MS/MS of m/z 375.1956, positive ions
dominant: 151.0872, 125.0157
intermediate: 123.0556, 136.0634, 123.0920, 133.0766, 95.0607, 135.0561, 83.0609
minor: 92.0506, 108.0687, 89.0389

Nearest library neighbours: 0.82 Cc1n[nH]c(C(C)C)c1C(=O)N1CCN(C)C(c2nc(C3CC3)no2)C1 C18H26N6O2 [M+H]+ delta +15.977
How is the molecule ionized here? [M+H]+
Which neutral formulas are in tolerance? C20H27ClN4O (+2.6 ppm), C20H26F4O2 (+3.8 ppm), C17H31ClN4OS (-6.4 ppm); 72 CHNOPSFCl formulas within 10 ppm
Elemental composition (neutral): C20H27ClN4O
Key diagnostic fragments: 125.0157 = chlorobenzyl
Give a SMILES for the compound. Cc1n[nH]c(C(C)C)c1C(=O)N1CCCN(Cc2ccc(Cl)cc2)CC1
Assigned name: 1-[(4-chlorophenyl)methyl]-4-[3-methyl-5-(propan-2-yl)-1H-pyrazole-4-carbonyl]-1,4-diazepane
Which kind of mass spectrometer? Bruker timsTOF Pro 2
Energy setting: 60 eV
CCS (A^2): 187.9
